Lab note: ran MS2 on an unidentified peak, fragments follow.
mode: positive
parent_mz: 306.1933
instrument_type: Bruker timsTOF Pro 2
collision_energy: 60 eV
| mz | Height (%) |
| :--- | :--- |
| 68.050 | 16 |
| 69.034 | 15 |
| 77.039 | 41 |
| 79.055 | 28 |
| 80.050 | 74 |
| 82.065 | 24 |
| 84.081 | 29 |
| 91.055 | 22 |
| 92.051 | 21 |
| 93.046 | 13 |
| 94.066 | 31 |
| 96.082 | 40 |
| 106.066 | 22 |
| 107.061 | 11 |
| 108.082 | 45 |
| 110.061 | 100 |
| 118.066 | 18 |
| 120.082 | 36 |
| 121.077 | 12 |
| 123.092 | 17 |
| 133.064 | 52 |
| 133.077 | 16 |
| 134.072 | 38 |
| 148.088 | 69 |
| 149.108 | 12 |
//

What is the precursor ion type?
[M+H]+
Neutral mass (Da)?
305.1852
Identify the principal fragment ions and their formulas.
148.088 C8H10N3+; 134.072 C7H8N3+; 110.061 C6H8NO+; 96.082 C6H10N+; 94.066 C6H8N+; 84.081 C5H10N+; 80.050 C5H6N+; 77.039 C6H5+
Marker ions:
84.081 = tetrahydropyridinium (piperidine type)
What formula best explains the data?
C15H23N5O2
Structural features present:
methoxy; tertiary amine; piperidine
Suggested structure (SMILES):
COCc1n[nH]c(C2CCCCN2Cc2nc(C)c(C)o2)n1
